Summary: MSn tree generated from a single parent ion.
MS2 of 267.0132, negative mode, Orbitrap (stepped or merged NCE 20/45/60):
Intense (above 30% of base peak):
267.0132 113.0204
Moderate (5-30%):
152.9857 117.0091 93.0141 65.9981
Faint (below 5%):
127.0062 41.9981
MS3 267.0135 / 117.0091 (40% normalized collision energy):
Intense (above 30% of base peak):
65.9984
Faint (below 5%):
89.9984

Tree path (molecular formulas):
C12H6ClF2N2O-, minus C6H5ClF2 gives C6HN2O-
1. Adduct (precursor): [M-H]-
2. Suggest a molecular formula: C12H7ClF2N2O
3. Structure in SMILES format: O=C(Nc1ccc(Cl)nc1)c1ccc(F)c(F)c1
